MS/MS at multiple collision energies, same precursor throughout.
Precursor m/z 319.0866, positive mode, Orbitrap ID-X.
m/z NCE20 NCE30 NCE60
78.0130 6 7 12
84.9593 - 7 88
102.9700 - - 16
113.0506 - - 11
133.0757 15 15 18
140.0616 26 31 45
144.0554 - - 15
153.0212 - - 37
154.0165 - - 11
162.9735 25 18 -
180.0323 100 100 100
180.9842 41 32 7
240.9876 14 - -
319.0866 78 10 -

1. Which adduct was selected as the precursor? [M+H]+
2. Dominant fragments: 180.0323 C8H7ClN3+
3. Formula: C14H12ClFN6
4. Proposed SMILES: N#Cc1cnc(N2CCN(c3ncc(F)cn3)CC2)c(Cl)c1
